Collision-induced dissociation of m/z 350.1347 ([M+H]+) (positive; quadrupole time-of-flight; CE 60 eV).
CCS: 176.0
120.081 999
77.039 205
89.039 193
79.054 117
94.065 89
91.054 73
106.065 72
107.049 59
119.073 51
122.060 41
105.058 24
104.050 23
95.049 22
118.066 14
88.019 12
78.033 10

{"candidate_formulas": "C14H21F2N3O3S (+0.7 ppm), C10H20F4N5O2P (-4.7 ppm), C14H24FN3O2S2 (-5.7 ppm), C9H24FN5O4S2 (+5.9 ppm); 74 CHNOPSFCl formulas within 10 ppm", "formula": "C14H21F2N3O3S", "fragments": "106.065 C7H8N+, 91.054 C7H7+, 89.039 C7H5+, 79.054 C6H7+, 77.039 C6H5+", "diagnostic_ions": "91.054 = benzyl/tropylium, 77.039 = phenyl", "groups": "sulfonamide; urea; benzene ring", "smiles": "CC(C)N(C)S(=O)(=O)c1ccc(CNC(=O)NCC(F)F)cc1", "name": "3-(2,2-difluoroethyl)-1-({4-[methyl(propan-2-yl)sulfamoyl]phenyl}methyl)urea"}
